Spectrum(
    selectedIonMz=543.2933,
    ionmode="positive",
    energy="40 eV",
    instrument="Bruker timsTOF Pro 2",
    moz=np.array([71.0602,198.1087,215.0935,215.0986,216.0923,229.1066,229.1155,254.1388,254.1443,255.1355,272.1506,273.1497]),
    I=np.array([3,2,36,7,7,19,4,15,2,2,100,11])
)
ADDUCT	[2M+H]+
FORMULA	C14H17N5O
FRAGMENTS	272.1506 C14H18N5O+, 254.1388 C14H16N5+, 229.1066 C12H13N4O+, 215.0935 C11H11N4O+, 71.0602 C3H7N2+
RDBE	9
SMILES	CC1CN(C(=O)c2cc(-n3cccn3)ccn2)CCN1
